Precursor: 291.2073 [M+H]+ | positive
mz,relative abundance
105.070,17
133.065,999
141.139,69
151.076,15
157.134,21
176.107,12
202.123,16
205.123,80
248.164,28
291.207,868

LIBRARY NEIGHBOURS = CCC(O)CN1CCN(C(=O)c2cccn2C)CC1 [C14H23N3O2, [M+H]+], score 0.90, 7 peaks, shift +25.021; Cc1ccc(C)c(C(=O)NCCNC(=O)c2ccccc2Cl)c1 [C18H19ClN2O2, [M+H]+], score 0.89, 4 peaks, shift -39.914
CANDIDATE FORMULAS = C10H26N8S (-0.3 ppm), C17H26N2O2 (+2.1 ppm), C14H30N2O2S (-9.6 ppm); 8 CHNOPSFCl formulas within 10 ppm
FORMULA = C17H26N2O2
FRAGMENTS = 141.139 C8H17N2+, 133.065 C9H9O+
RDBE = 6
GROUPS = amide; alcohol; tertiary amine; benzene ring; piperazine
SMILES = CCc1ccccc1C(=O)N1CCN(C(CC)CO)CC1
NAME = 2-[4-(2-ethylbenzoyl)piperazin-1-yl]butan-1-ol
INSTRUMENT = Bruker timsTOF Pro 2
COLLISION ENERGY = 20 eV
CCS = 174.6
